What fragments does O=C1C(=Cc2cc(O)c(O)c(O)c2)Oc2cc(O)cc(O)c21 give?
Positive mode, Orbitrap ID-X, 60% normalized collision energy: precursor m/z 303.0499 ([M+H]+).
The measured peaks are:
above 30% of base peak: m/z 153.018 [C7H5O4+] / 201.055 / 227.071 [C14H11O3+] / 229.050 [C13H9O4+]
5-30%: m/z 68.997 [C3HO2+] / 105.033 [C7H5O+] / 121.028 [C7H5O2+] / 187.039 / 226.063 [C14H10O3+] / 230.058 [C13H10O4+]
